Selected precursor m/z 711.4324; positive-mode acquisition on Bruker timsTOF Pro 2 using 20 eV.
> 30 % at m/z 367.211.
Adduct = [2M+Na]+
Neutral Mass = 344.2212
Formula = C19H28N4O2
